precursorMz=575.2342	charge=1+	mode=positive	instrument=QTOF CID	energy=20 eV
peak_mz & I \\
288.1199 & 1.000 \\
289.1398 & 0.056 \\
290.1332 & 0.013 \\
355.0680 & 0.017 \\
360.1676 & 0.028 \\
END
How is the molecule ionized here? [2M+H]+. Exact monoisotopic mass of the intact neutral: 287.1133. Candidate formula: C14H16F3NO2.
